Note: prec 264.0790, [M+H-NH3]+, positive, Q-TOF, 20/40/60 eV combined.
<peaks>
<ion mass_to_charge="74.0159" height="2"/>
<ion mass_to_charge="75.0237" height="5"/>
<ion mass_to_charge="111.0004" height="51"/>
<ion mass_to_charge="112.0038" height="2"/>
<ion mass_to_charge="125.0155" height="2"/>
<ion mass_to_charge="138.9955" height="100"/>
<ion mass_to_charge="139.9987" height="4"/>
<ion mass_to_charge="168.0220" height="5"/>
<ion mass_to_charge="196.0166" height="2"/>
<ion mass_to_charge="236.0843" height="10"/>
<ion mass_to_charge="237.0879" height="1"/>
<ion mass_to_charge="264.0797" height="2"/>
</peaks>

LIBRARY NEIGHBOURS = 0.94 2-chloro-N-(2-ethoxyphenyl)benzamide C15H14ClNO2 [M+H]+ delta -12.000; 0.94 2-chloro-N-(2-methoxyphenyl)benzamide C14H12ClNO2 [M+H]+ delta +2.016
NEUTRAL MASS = 280.0979
FORMULA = C14H17ClN2O2
FRAGMENTS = 236.0843 C13H15ClNO+, 168.0220 C8H7ClNO+, 138.9955 C7H4ClO+, 111.0004 C6H4Cl+, 75.0237 C6H3+
NEUTRAL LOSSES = CO (carbon monoxide) to 236.0843
RDBE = 7
GROUPS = amide, benzene ring, aryl chloride
SMILES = C(=O)(c1cccc(Cl)c1)N(CC(N)=O)C1CCCC1
